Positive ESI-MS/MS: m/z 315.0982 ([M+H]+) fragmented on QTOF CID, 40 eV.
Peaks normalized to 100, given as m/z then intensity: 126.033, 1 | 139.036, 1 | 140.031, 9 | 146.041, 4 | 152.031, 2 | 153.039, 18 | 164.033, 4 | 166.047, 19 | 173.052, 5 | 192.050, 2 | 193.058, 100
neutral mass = 314.0901
precursor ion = C14H17F2N2O2S+
fragments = 193.058 C10H7F2N2+
formula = C14H16F2N2O2S
rdbe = 7
groups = sulfone, benzene ring, pyrazole, aryl fluoride
smiles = O=S(=O)(Cc1ccn(-c2ccc(F)cc2F)n1)CC(C)C
